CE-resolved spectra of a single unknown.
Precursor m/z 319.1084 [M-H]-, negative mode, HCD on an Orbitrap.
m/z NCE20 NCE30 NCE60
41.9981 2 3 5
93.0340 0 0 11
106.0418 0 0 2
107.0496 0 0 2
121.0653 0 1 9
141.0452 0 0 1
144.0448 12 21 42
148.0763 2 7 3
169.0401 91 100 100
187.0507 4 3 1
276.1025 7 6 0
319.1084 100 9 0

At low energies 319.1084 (C19H15N2O3-) dominates the spectrum; 169.0401 (C10H5N2O-) does so at high energies.
{"formula": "C19H16N2O3", "smiles": "c1ccc2c(c1)C(NC(=O)c1c[nH]c(=O)c3ccccc13)C(C)O2"}
